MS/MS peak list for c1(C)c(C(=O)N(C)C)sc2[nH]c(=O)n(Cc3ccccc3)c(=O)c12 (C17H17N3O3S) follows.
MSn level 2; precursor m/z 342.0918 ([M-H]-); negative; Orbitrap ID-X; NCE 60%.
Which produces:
Strong: m/z 76.0187 117.0452 135.9854 136.9932 161.9884 [C7H2N2OS-] 163.9803 [C7H2NO2S-] 174.0664 207.0462 209.0379 269.0380 [C14H9N2O2S-]
Medium: m/z 41.9980 [CNO-] 65.0139 70.9954 81.9750 133.9939 [C6H2N2S-] 165.0120 [C7H5N2OS-] 166.0199 [C7H6N2OS-] 180.0355 [C8H8N2OS-] 270.0455 [C14H10N2O2S-] 342.0903 [C17H16N3O3S-]
